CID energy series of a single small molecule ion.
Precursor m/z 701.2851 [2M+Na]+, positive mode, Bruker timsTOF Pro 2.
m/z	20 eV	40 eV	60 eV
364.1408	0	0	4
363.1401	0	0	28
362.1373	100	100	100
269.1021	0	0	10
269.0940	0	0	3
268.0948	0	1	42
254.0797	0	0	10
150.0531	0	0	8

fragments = 362.1373 C20H21NNaO4+, 268.0948 C14H15NNaO3+, 254.0797 C13H13NNaO3+
formula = C20H21NO4
smiles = O=C(O)C1CCCN(C(=O)c2ccccc2COc2ccccc2)C1
